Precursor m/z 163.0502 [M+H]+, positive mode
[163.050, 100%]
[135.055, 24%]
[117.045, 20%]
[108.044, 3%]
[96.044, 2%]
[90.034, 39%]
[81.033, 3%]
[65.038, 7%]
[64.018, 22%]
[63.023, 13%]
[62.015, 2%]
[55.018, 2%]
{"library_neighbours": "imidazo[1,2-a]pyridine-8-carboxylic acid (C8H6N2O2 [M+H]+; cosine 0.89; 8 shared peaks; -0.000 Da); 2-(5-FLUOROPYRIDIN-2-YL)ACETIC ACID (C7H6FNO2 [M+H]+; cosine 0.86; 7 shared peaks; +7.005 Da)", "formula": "C8H6N2O2", "neutral_losses": "CO (carbon monoxide) to 135.055; CH2O2 (formic acid (or H2O + CO)) to 117.045", "groups": "carboxylic acid; pyridine; imidazole", "smiles": "c1c(C(=O)O)nc2ccccn12", "instrument": "Orbitrap ID-X, MSn scans merged into one pseudo-MS2", "collision_energy": "NCE 20/40/60 merged"}
